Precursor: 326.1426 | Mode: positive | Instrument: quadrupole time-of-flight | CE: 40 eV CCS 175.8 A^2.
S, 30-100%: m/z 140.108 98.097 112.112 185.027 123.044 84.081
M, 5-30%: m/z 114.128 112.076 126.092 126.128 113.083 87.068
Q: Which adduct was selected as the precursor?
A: [M+H]+
Q: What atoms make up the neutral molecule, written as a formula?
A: C16H23NO4S
Q: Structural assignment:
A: CS(=O)(=O)c1cccc(OCC(=O)N2CCCCCCC2)c1
